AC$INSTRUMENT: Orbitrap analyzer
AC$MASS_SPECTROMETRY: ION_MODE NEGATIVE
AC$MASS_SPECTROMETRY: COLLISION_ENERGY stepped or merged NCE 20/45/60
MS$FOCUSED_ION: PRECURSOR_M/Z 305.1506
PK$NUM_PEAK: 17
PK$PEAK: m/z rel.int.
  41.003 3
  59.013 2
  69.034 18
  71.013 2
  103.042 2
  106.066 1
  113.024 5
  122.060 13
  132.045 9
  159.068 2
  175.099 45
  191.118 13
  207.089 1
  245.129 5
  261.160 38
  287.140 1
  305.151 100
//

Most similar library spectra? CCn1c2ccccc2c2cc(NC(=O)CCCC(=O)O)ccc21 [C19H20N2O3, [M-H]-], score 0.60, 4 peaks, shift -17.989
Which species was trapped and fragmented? [M-H]-
Molecular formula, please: C16H22N2O4
Major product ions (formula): 261.160 C15H21N2O2-, 191.118 C11H15N2O-, 175.099 C11H13NO-, 122.060 C7H8NO-, 69.034 C4H5O-
Top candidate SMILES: O=C(O)CCCC(=O)Nc1ccc(CN2CCOCC2)cc1
